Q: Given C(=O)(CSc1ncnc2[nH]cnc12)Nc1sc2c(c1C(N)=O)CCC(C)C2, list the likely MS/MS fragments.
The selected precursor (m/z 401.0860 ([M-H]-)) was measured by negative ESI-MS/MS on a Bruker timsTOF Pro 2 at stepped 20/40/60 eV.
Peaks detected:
117.0210 <0.16> [C5HN4-]
119.0366 <0.24> [C5H3N4-]
150.0011 <0.09> [C7H4NOS-]
151.0086 <0.10> [C5H3N4S-]
163.0084 <0.08> [C6H3N4S-]
166.0699 <0.13> [C9H12NS-]
175.0874 <0.05>
191.0035 <1.00> [C7H3N4OS-]
209.0751 <0.08> [C10H13N2OS-]
284.0992 <0.08>
327.1036 <0.07>
350.0954 <0.05>
383.0768 <0.14> [C17H15N6OS2-]
401.0873 <0.29> [C17H17N6O2S2-]
